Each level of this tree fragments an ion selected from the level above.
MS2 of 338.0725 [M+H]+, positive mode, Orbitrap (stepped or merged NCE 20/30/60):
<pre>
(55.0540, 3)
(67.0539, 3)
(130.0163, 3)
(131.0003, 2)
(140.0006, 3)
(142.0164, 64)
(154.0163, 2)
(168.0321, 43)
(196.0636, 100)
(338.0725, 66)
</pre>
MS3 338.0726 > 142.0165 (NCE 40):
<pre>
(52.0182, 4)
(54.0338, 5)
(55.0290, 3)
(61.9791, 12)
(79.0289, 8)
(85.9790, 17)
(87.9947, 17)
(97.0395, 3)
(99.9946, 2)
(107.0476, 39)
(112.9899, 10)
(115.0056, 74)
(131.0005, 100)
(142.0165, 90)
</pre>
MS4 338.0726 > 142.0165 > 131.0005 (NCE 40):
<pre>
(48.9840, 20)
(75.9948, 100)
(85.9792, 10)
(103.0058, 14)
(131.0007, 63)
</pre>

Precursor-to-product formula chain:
C15H17ClN3O2S+ -(C10H12O2S)-> C5H5ClN3+
{"formula": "C15H16ClN3O2S", "smiles": "O=S(=O)(c1ccccc1)C1CCN(c2ncc(Cl)cn2)CC1", "name": "2-[4-(Benzenesulfonyl)piperidin-1-yl]-5-chloropyrimidine"}
